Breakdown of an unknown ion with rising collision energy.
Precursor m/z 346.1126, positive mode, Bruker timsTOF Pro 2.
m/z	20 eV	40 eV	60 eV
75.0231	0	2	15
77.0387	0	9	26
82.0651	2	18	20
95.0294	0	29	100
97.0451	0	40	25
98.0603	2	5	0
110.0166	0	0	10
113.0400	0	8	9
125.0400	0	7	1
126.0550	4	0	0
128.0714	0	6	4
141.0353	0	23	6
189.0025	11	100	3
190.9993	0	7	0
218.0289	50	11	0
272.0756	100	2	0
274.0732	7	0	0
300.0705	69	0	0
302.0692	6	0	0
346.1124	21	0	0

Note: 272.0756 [C12H15FNO3S+] is the top peak at low CE, replaced by 95.0294 [C6H4F+] once the energy is high.
{"adduct": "[M+H]+", "fragments": "300.0705 C13H15FNO4S+; 272.0756 C12H15FNO3S+; 218.0289 C8H9FNO3S+; 189.0025 C7H6FO3S+; 110.0166 C6H3FO+; 97.0451 C6H6F+; 95.0294 C6H4F+; 82.0651 C5H8N+", "formula": "C15H20FNO5S", "smiles": "CCOC(=O)C1CCN(S(=O)(=O)c2cc(F)ccc2OC)CC1", "name": "ethyl 1-(5-fluoro-2-methoxybenzenesulfonyl)piperidine-4-carboxylate"}
